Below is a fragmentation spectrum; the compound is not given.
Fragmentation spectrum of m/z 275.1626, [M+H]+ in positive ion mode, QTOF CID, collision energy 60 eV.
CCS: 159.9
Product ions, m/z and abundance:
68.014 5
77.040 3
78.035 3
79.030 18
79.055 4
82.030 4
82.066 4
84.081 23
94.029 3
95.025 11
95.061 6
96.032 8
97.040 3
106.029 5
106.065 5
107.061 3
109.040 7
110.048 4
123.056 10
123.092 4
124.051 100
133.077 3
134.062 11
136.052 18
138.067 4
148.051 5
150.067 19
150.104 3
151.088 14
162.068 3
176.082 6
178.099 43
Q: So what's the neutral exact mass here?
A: 274.1542
Q: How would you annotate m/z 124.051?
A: C5H6N3O+
Q: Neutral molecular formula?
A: C13H18N6O
Q: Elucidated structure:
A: CCOc1cc(N2CCC(n3ccnn3)CC2)ncn1
